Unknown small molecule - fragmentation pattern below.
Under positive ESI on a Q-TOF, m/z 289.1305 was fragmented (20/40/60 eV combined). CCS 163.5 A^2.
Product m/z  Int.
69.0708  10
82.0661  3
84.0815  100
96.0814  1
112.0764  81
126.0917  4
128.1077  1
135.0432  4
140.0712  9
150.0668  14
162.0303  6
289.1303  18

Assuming [M+H]+, what neutral mass results? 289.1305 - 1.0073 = 288.1232 Da.
Considering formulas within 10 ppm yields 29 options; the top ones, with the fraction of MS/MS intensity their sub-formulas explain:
C11H17FN4O4 -0.6 ppm, 98%
C12H21N2O4P -2.3 ppm, 100%
C14H16N4O3 +3.4 ppm, 100%
C9H17ClN8O +6.4 ppm, 100%
Result: C14H16N4O3 (+3.4 ppm, RDBE 9). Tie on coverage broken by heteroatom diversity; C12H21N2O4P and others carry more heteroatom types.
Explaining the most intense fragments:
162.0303 C7H4N3O2+, loss of C7H13NO
150.0668 C7H8N3O+, loss of C7H9NO2
112.0764 C6H10NO+, loss of C8H7N3O2
84.0815 C5H10N+, loss of C9H7N3O3; tetrahydropyridinium (piperidine type)
69.0708 C5H9+, loss of C9H8N4O3
Candidate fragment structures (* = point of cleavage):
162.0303 *Oc1ncccc1-c1noc(*)n1
112.0764 *C1(C)CCCNC1=O
Everything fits COc1ncccc1-c1noc(C2(C)CCCNC2=O)n1, a C14H16N4O3 molecule.
